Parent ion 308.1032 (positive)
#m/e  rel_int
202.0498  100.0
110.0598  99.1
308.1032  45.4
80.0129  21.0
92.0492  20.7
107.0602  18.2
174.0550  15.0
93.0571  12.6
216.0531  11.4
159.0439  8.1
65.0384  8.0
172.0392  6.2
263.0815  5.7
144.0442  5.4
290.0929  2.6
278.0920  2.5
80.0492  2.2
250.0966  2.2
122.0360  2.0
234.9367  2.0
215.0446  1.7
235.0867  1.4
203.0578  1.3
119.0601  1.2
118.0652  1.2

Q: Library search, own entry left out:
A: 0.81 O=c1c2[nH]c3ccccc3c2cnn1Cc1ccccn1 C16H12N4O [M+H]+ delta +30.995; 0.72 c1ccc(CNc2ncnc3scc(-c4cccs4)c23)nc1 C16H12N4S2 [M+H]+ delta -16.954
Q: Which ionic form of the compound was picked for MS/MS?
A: [M+H]+
Q: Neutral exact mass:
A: 307.0957
Q: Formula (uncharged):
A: C17H13N3O3
Q: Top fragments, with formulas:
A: 93.0571 C6H7N+, 92.0492 C6H6N+, 80.0129 C4H2NO+
Q: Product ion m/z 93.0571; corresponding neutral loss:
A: C11H7N2O3
Q: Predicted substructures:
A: benzene ring, pyridine
Q: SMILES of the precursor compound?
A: c12ccc(-c3ccc(=O)n(Cc4cccnc4)n3)cc1OCO2
Q: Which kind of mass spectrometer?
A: Orbitrap ID-X
Q: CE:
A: 45% (normalized)
